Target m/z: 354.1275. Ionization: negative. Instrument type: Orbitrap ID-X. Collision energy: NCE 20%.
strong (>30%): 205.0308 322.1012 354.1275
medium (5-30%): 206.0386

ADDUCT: [M-H]-
FORMULA: C19H21N3O2S
FRAGMENTS: 322.1012 C18H16N3OS-; 206.0386 C9H8N3OS-
GROUPS: methoxy, thioether, benzene ring
SMILES: c1ccccc1CC(CSc1n[nH]c(-c2ccc(OC)cc2)n1)OC
